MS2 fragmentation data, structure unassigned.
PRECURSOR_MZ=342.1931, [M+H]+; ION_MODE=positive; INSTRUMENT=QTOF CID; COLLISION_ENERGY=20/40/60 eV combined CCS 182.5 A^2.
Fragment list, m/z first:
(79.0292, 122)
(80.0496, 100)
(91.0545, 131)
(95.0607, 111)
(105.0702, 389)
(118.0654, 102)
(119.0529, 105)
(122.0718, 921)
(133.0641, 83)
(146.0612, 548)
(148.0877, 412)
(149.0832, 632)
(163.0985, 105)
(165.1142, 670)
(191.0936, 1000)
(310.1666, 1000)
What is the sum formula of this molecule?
C18H23N5O2
Predicted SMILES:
COCc1ccccc1CNC(=O)N1CCN(c2ncccn2)CC1
